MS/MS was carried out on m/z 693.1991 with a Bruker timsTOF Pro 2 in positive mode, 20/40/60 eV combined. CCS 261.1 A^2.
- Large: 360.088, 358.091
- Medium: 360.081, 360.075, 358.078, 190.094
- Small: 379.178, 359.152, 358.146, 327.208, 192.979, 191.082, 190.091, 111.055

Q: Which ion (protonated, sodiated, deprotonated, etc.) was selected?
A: [2M+Na]+
Q: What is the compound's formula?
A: C16H18ClN3O3
Q: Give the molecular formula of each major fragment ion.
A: 191.082 C10H11N2O2+
Q: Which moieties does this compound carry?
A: carboxylic acid, amide, benzene ring, pyrazole, aryl chloride
Q: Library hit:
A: 2-(4-chlorophenyl)-2-[2-(1,3,5-trimethyl-1H-pyrazol-4-yl)acetamido]acetic acid
Q: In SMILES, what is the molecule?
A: Cc1nn(C)c(C)c1CC(=O)NC(C(=O)O)c1ccc(Cl)cc1
